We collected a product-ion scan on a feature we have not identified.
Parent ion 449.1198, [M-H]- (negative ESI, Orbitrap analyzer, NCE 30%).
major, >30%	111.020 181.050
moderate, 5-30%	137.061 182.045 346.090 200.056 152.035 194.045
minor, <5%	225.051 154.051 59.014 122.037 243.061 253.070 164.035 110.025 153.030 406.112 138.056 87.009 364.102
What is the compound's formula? C20H22N2O10. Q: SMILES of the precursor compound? COc1cc(O)cc(C)c1C(=O)OC1C(CO)OC(n2ccc(=O)[nH]c2=O)C1OC(C)=O. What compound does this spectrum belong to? kipukasin B. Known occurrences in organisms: Aspergillus versicolor.
